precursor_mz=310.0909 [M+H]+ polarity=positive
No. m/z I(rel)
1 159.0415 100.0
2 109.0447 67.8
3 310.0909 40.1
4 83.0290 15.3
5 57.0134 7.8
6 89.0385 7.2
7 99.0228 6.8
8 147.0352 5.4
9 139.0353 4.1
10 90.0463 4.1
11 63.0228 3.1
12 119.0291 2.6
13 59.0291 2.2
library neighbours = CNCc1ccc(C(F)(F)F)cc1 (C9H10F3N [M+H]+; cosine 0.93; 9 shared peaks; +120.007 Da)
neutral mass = 309.0837
formula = C13H10F3N5O
groups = benzene ring, pyrimidine, trifluoromethyl
smiles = Cn1nnc2c(=O)n(Cc3ccc(C(F)(F)F)cc3)cnc21
instrument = Orbitrap ID-X, MSn scans merged into one pseudo-MS2
collision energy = NCE 20/40/45/60 merged
